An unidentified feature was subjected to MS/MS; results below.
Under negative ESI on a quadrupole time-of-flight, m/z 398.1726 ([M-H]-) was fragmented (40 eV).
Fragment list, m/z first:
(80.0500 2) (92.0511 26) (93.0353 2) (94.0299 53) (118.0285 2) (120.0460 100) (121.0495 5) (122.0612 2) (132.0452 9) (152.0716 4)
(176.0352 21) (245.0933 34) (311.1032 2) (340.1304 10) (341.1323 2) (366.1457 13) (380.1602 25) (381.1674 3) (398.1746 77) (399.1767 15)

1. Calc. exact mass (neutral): 399.1794
2. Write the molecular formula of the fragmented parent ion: C21H24N3O5-
3. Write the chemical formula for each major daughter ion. 380.1602 C21H22N3O4-, 245.0933 C13H13N2O3-, 120.0460 C7H6NO-, 94.0299 C5H4NO-, 92.0511 C6H6N-
4. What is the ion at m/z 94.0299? C5H4NO-
5. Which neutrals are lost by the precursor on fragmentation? H2O (water) to 380.1602
6. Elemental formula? C21H25N3O5
7. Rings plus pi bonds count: 11
8. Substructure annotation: amide; methoxy; benzene ring; pyridine; morpholine
9. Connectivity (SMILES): C1COCCN1C(=O)c1cccc(NC(=O)c2ccc(=O)n(CCOC)c2)c1C
10. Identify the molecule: 1-(2-methoxyethyl)-N-[2-methyl-3-(morpholine-4-carbonyl)phenyl]-6-oxo-1,6-dihydropyridine-3-carboxamide
